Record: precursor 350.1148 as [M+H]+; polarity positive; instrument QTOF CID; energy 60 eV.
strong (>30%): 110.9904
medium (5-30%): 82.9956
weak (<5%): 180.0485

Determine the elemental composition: C14H18F3N3O2S
Structure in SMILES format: CC(C(=O)NCC(F)(F)F)N1CCN(C(=O)c2ccsc2)CC1
What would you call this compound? 2-[4-(thiophene-3-carbonyl)piperazin-1-yl]-N-(2,2,2-trifluoroethyl)propanamide
